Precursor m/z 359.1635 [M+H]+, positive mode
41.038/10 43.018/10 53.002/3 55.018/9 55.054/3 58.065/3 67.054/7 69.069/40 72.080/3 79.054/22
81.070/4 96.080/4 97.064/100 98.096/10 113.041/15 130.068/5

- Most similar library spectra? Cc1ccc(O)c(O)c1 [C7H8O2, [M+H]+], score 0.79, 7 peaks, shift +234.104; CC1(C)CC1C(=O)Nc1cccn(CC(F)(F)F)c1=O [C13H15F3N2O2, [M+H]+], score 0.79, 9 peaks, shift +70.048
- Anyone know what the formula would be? C16H26N2O5S
- Peak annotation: 113.041 C6H9S+, 98.096 C6H12N+, 97.064 C6H9O+, 79.054 C6H7+, 69.069 C5H9+, 55.018 C3H3O+, 43.018 C2H3O+, 41.038 C3H5+
- What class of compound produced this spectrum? Carboxylic acids and derivatives / Amino acids, peptides, and analogues
- Structure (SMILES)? CC1(C)CC1C(=O)NC(=CCCCCSCC(N)C(=O)O)C(=O)O
- Best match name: Cilastatin
- Which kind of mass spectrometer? Orbitrap ID-X
- Energy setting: NCE 60%
